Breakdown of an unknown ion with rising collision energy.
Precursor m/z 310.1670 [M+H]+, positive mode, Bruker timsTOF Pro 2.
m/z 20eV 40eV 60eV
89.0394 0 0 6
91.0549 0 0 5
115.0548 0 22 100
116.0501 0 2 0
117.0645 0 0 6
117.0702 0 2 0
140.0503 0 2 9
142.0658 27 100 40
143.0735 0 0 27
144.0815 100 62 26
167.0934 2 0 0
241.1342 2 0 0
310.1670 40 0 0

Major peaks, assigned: 144.0815 C10H10N+, 143.0735 C10H9N+, 142.0658 C10H8N+
Neutral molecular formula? C17H19N5O
Can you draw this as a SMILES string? c1ccc2ncc(CN3CCOC(Cn4ccnn4)C3)cc2c1
